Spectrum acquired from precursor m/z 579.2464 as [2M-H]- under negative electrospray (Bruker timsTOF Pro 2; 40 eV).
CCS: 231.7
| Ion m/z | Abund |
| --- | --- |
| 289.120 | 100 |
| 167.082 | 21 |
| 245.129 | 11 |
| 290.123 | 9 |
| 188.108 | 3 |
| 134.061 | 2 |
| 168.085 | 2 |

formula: C15H18N2O4
smiles: CNC(=O)C1CCCCN1C(=O)c1ccc(C(=O)O)cc1
